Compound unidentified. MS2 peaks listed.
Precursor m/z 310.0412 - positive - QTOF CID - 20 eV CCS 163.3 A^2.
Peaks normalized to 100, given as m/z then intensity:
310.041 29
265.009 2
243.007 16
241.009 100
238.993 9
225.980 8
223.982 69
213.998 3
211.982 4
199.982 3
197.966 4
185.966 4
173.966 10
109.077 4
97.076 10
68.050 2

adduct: [M+H]+
formula: C10H12BrN7
smiles: c1cn(C2CN(c3ncc(Br)cn3)CC2N)nn1
